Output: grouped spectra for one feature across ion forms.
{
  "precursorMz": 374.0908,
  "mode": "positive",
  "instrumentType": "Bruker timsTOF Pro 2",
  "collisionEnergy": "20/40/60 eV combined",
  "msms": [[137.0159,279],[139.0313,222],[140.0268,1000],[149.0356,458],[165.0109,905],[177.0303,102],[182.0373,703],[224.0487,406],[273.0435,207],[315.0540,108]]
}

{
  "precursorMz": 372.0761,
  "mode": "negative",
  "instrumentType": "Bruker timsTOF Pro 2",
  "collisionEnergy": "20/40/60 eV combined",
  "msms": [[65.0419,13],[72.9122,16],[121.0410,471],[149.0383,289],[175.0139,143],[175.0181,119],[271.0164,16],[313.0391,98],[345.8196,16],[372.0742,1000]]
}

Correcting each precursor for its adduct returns 373.0835 from 374.0908 as [M+H]+; 373.0834 from 372.0761 as [M-H]-.
Formula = C18H16ClN3O4
Fragments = from the [M-H]- precursor, 313.0391 C16H10ClN2O3-, 175.0139 C8H3N2O3-, 121.0410 C6H5N2O-
Smiles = CC(=O)NC(CC(=O)Nc1ccc2oc(=O)[nH]c2c1)c1ccc(Cl)cc1
